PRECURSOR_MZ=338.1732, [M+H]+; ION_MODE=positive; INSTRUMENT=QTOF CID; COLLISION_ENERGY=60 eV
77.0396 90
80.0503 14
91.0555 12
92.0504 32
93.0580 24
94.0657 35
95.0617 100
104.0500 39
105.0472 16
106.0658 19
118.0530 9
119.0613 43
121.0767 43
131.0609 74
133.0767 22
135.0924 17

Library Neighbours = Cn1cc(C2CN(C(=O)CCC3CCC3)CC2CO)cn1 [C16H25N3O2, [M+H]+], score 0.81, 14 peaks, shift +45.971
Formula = C17H19N7O
Fragments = 131.0609 C8H7N2+; 121.0767 C7H9N2+; 119.0613 C7H7N2+; 95.0617 C5H7N2+; 77.0396 C6H5+
Diagnostic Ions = 77.0396 = phenyl
Groups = amide, benzene ring, pyrazole
Name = 1-{3-[(1-methyl-1H-pyrazol-4-yl)methyl]azetidin-1-yl}-2-(5-phenyl-1H-1,2,3,4-tetrazol-1-yl)ethan-1-one
Smiles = Cn1cc(CC2CN(C(=O)Cn3nnnc3-c3ccccc3)C2)cn1
